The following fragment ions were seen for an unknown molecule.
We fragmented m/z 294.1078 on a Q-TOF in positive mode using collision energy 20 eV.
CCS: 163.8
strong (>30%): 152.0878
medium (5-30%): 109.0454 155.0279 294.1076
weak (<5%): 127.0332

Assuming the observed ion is [M+H]+, M is 294.1078 - 1.0073 = 293.1005 Da.
Mass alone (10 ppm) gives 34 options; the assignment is C14H16FN3OS, error +2.4 ppm, RDBE 8.
What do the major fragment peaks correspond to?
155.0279 C6H7N2OS+, loss of C8H10FN
152.0878 C9H11FN+, loss of C5H6N2OS
109.0454 C7H6F+, loss of C7H11N3OS; fluorobenzyl
Bond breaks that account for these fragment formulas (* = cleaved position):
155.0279 *CC(=O)N(C)c1nccs1
152.0878 *CN(C)Cc1cccc(F)c1
109.0454 *Cc1cccc(F)c1
Confirmed: CN(CC(=O)N(C)c1nccs1)Cc1cccc(F)c1 (C14H16FN3OS).
